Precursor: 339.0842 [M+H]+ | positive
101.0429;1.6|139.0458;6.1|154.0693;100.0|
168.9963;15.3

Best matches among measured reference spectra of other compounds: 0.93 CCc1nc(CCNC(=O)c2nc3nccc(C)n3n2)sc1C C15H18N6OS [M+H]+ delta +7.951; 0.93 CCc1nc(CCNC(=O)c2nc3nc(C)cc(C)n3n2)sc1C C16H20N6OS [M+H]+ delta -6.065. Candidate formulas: C15H16ClFN4S (+0.3 ppm), C12H19FN2O4S2 (-0.3 ppm), C15H18N2O3S2 (+3.1 ppm), C15H18F4S2 (-5.0 ppm), C15H12F6O2 (+8.2 ppm); 107 CHNOPSFCl formulas within 10 ppm. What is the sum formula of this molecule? C15H18N2O3S2. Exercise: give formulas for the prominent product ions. 168.9963 C7H5O3S+; 154.0693 C8H12NS+; 139.0458 C7H9NS+. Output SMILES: CCc1nc(CCNC(=O)c2ccc(C(=O)OC)s2)sc1C. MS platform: Bruker timsTOF Pro 2. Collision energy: 40 eV. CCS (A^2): 181.2.
